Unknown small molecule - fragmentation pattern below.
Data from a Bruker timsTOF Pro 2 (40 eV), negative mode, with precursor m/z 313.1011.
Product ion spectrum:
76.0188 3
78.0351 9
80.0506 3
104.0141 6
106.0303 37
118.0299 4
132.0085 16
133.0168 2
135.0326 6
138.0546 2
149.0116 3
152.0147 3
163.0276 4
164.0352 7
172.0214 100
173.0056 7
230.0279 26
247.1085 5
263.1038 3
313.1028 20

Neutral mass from [M-H]-: 313.1011 + 1.0073 = 314.1084 Da.
10 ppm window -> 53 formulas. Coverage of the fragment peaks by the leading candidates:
C14H16F2N2O4 +1.8 ppm, 99%
C10H15FN8OS +3.2 ppm, 98%
C8H17F2N6O3P +5.1 ppm, 93%
C17H15FN2O3 +5.4 ppm, 97%
Peak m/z 263.1038 is consistent with C13H15N2O4-, a subformula of C14H16F2N2O4 but not of C10H15FN8OS.
Looks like C14H16F2N2O4 is the answer: fragments fit, +1.8 ppm, RDBE 7.
Explained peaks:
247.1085 C13H15N2O3-, loss of CF2O
230.0279 C9H6F2NO4-, loss of C5H9N
172.0214 C7H4F2NO2-, loss of C7H11NO2
164.0352 C8H6NO3-, loss of C6H9F2NO
135.0326 C7H5NO2-, loss of C7H10F2NO2
132.0085 C7H2NO2-, loss of C7H13F2NO2
106.0303 C6H4NO-, loss of C8H11F2NO3
104.0141 C6H2NO-, loss of C8H13F2NO3
78.0351 C5H4N-, loss of C9H11F2NO4
Matched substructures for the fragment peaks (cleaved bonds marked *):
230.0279 *OCC(=O)Nc1ccc2c(c1)OC(F)(F)O2
172.0214 *Nc1ccc2c(c1)OC(F)(F)O2
Thus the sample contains N-(2,2-difluoro-1,3-dioxaindan-5-yl)-2-(piperidin-4-yloxy)acetamide (C14H16F2N2O4), drawn as O=C(COC1CCNCC1)Nc1ccc2c(c1)OC(F)(F)O2.
